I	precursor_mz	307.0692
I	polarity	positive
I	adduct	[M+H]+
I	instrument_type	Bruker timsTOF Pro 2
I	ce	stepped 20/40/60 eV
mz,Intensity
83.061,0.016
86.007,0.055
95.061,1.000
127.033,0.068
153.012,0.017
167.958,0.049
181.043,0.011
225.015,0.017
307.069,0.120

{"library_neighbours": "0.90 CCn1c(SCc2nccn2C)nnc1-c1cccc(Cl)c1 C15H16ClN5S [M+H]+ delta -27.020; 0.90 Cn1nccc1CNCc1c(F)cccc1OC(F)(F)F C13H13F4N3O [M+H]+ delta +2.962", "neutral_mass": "306.0609", "formula": "C13H14N4OS2", "fragments": "167.958 C6H2NOS2+, 127.033 C5H7N2S+, 95.061 C5H7N2+", "smiles": "CCn1c(SCc2cnn(C)c2)nc2ccsc2c1=O"}
